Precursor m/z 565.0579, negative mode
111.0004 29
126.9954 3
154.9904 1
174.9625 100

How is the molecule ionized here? [M+HCOO]-. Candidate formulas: C20H17ClF4N4O4S (+0.3 ppm), C13H17F5N2O14 (-0.6 ppm), C16H16ClF2N8O6P (+1.9 ppm); 335 CHNOPSFCl formulas within 5 ppm. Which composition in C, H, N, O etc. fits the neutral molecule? C20H17ClF4N4O4S. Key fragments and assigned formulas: 174.9625 C6H4ClO2S-, 111.0004 C6H4Cl-. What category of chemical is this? Organoheterocyclic compounds > Azoles > Oxadiazoles. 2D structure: NC(=O)C(CCC(F)(F)F)N(Cc1ccc(-c2ncon2)cc1F)S(=O)(=O)c1ccc(Cl)cc1. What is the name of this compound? Avagacestat. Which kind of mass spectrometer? Orbitrap ID-X. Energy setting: stepped or merged NCE 15/20/60.
